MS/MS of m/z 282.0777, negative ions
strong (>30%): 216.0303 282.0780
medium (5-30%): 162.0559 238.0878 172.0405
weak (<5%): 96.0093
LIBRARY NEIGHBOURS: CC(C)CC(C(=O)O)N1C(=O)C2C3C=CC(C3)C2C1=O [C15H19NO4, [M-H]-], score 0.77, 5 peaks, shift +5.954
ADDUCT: [M-H]-
FORMULA: C16H13NO4
FRAGMENTS: 238.0878 C15H12NO2-; 216.0303 C11H6NO4-; 162.0559 C9H8NO2-
NEUTRAL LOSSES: CO2 (carbon dioxide) to 238.0878
SMILES: O=C(O)c1cccc(N2C(=O)C3C4C=CC(C4)C3C2=O)c1
INSTRUMENT: Bruker timsTOF Pro 2
COLLISION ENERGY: 20 eV
CCS: 173.6
